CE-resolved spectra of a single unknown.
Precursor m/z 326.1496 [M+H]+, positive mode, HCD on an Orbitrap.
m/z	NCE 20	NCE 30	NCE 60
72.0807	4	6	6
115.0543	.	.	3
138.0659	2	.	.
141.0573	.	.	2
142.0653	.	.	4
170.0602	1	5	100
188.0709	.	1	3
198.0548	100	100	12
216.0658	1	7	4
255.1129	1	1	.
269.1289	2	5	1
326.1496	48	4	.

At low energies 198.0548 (C12H8NO2+) dominates the spectrum; 170.0602 (C11H8NO+) does so at high energies.
fragments: 198.0548 C12H8NO2+, 170.0602 C11H8NO+
formula: C18H19N3O3
smiles: CC1CN(C(=O)c2cccc(Oc3ccccn3)c2)CC(=O)N1C
